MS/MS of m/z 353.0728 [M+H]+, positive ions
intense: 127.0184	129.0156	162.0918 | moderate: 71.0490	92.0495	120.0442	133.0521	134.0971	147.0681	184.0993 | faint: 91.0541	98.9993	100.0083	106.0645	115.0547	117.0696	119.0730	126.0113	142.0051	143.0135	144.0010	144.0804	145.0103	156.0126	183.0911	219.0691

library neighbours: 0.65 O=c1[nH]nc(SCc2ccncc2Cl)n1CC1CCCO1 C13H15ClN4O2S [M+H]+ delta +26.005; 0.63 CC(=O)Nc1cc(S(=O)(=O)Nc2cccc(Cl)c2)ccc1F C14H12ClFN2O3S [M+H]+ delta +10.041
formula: C16H17ClN2O3S
smiles: c1(S(=O)(=O)Nc2cccc(Cl)c2)cccc(NC(=O)CCC)c1
name: N-{3-[(3-chlorophenyl)sulfamoyl]phenyl}butanamide
instrument: Bruker timsTOF Pro 2
collision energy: 40 eV
ccs: 178.9
